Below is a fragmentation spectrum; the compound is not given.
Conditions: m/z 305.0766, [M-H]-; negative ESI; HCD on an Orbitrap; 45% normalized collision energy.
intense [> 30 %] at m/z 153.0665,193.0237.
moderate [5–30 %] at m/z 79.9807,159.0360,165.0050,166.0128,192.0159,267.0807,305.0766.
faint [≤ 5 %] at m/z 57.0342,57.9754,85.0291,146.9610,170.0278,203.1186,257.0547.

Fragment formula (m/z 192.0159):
C9H5FN2S-
State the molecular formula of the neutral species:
C15H15FN2O2S
functional_groups:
amide, benzene ring, thiazole, aryl fluoride
Proposed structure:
CC1OCCC1C(=O)Nc1ncc(-c2ccc(F)cc2)s1
